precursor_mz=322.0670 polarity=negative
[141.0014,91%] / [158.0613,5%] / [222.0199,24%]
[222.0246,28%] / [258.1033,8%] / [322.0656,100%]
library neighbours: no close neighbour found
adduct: [M-H]-
neutral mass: 323.0740
formula: C14H14FN3O3S
fragments: 258.1033 C14H13FN3O-, 222.0246 C10H8NO3S-, 158.0613 C10H8NO-, 141.0014 C6H5O2S-
rdbe: 9
groups: amide, sulfone, benzene ring, pyrazole, aryl fluoride
smiles: Cc1[nH]nc(C(=O)NC2CCS(=O)(=O)c3ccccc32)c1F
instrument: Bruker timsTOF Pro 2
collision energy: 20/40/60 eV combined
ccs: 180.9
